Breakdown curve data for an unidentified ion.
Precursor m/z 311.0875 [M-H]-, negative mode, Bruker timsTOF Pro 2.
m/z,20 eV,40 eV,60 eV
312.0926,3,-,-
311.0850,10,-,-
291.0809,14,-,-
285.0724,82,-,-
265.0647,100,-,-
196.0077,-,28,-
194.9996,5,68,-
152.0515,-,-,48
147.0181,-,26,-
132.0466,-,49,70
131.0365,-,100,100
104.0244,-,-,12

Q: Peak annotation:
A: 291.0809 C14H15N2O3S-, 285.0724 C12H14FN2O3S-, 265.0647 C12H13N2O3S-, 196.0077 C8H6NO3S-, 194.9996 C8H5NO3S-, 152.0515 C8H7FNO-
Q: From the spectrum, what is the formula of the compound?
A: C14H17FN2O3S
Q: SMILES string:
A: O=C(C)Nc1cc(S(=O)(=O)NC(C)(C#C)CC)ccc1F
